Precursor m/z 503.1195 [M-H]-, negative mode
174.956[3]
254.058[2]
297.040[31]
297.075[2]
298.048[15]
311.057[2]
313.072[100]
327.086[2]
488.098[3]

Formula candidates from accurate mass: C24H24O12 (0.0 ppm), C19H21N8O7P (-0.6 ppm), C19H21FN10O2S2 (-1.3 ppm); 267 CHNOPSFCl formulas within 5 ppm
Formula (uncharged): C24H24O12
Unsaturation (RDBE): 13
Q: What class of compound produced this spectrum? Phenylpropanoids and polyketides > Flavonoids
NPClassifier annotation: Shikimates and Phenylpropanoids > Flavonoids
Functional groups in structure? ester; phenol; alcohol; methoxy; glycoside; benzene ring
Library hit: Comanthosid A
Assigned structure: c1(O)c(OC)c(OC2OC(C(=O)OC)C(O)C(O)C2O)cc2oc(-c3ccc(OC)cc3)cc(=O)c12
Isolated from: Comanthosphace japonica
Which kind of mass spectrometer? Orbitrap ID-X
CE: NCE 30%
